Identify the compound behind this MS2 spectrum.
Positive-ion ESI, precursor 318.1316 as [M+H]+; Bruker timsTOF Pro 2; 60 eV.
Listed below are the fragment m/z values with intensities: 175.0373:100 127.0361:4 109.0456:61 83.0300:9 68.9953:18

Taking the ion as [M+H]+, the neutral mass is 318.1316 - 1.0073 = 317.1243 Da.
Of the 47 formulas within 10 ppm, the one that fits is C15H18F3NO3 (+1.4 ppm, RDBE 6).
Fragment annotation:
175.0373 C8H6F3O+, loss of C7H13NO2
68.9953 CF3+, loss of C14H19NO3
Cleavage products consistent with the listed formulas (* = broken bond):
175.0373 *Cc1ccc(OC(F)(F)F)cc1
68.9953 *C(F)(F)F
Verdict: CN(Cc1ccc(OC(F)(F)F)cc1)C(=O)C1CCOCC1 (formula C15H18F3NO3).
